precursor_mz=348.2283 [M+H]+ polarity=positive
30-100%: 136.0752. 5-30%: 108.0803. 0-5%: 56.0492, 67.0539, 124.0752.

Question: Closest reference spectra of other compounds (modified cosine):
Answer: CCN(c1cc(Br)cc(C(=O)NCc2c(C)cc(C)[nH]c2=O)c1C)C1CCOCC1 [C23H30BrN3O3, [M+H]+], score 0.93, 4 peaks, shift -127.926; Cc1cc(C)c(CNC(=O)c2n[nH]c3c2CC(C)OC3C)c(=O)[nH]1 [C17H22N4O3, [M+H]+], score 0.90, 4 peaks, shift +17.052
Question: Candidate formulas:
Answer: C19H29N3O3 (+0.4 ppm), C12H29N9OS (-1.6 ppm), C14H30ClN7O (+2.8 ppm), C13H30N7O2P (+3.4 ppm), C14H29F4N3O2 (+4.1 ppm); 11 CHNOPSFCl formulas within 5 ppm
Question: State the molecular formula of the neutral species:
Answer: C19H29N3O3
Question: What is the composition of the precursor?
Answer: C19H30N3O3+
Question: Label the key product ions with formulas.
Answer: 136.0752 C8H10NO+; 108.0803 C7H10N+
Question: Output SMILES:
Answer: Cc1ccc(CNC(=O)NC2CCC3(CCOCC3)CC2)c(=O)n1C
Question: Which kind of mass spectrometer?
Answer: Orbitrap ID-X
Question: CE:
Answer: NCE 60
